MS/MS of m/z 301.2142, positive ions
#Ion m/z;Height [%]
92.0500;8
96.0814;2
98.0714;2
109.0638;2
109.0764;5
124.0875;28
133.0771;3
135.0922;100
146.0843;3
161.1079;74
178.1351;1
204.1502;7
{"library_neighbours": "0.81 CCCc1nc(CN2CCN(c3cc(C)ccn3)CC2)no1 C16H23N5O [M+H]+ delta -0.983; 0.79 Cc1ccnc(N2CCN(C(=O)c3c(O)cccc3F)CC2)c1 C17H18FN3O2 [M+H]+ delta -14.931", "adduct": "[M+H]+", "formula": "C16H24N6", "fragments": "161.1079 C10H13N2+, 135.0922 C8H11N2+, 124.0875 C6H10N3+", "smiles": "n1[nH]c(C(C)N2CCN(c3cc(C)ccn3)CC2)nc1CC", "instrument": "Bruker timsTOF Pro 2", "collision_energy": "40 eV", "ccs": "175.1"}
